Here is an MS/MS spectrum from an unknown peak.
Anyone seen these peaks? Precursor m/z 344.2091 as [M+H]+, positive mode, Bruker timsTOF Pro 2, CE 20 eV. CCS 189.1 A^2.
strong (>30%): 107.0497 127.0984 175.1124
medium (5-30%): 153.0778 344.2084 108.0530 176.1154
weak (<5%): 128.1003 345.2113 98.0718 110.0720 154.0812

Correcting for [M+H]+, the parent compound comes out at 344.2091 - 1.0073 = 343.2018 Da.
The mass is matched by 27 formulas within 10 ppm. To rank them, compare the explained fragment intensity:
C15H26FN5O3 -0.4 ppm, 97%
C15H29N5O2S -6.9 ppm, 97%
C16H30N3O3P -1.9 ppm, 95%
C18H25N5O2 +2.9 ppm, 95%
Parsimony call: C18H25N5O2 (+2.9 ppm, RDBE 9) beats C15H26FN5O3, which covers the fragments equally but needs more heteroatom kinds.
Formulas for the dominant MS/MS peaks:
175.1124 C12H15O+, loss of C6H11N5O
153.0778 C6H9N4O+, loss of C12H17NO
127.0984 C5H11N4+, loss of C13H15NO2
110.0720 C5H8N3+, loss of C13H18N2O2
107.0497 C7H7O+, loss of C11H19N5O; hydroxybenzyl
98.0718 C4H8N3+, loss of C14H18N2O2
Fragmentation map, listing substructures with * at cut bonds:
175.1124 *Cc1ccc(OC2CCCC2)cc1
153.0778 *C(=O)NCc1nncn1CC
127.0984 *NCc1nncn1CC
110.0720 *Cc1nncn1CC
Compound: 1-{[4-(cyclopentyloxy)phenyl]methyl}-3-[(4-ethyl-4H-1,2,4-triazol-3-yl)methyl]urea. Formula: C18H25N5O2. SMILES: CCn1cnnc1CNC(=O)NCc1ccc(OC2CCCC2)cc1.
A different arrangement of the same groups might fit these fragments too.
